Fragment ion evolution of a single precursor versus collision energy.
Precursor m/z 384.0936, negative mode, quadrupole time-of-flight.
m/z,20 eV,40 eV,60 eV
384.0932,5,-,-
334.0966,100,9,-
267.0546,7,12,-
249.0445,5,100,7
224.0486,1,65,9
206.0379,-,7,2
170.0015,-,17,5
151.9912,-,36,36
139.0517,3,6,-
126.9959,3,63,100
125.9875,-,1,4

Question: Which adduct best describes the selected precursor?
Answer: [M-H]-
Question: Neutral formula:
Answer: C17H18ClF2N3O3
Question: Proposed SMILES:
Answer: CC(C)C(NC(=O)c1cc(Cl)ccc1OC(F)F)c1nc(C2CC2)no1
